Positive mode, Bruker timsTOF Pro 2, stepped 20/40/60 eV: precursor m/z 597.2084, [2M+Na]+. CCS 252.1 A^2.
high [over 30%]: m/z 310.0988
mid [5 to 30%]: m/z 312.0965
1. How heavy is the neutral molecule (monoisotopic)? 287.1092
2. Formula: C15H17N3OS
3. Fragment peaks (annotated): 310.0988 C15H17N3NaOS+
